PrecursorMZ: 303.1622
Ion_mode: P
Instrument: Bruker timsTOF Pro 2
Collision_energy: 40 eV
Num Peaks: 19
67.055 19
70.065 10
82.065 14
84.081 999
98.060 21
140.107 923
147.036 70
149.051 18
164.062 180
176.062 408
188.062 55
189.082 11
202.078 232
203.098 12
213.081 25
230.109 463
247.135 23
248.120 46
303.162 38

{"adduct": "[M+H]+", "precursor_ion": "C16H20FN4O+", "fragments": "230.109 C13H13FN3+; 202.078 C11H9FN3+; 176.062 C9H7FN3+; 140.107 C8H14NO+; 84.081 C5H10N+", "formula": "C16H19FN4O", "groups": "amide, benzene ring, piperidine, pyrimidine, aryl fluoride", "smiles": "CCC(=O)NC1CCCN(c2ncnc3ccc(F)cc23)C1", "name": "N-[1-(6-fluoroquinazolin-4-yl)piperidin-3-yl]propanamide"}
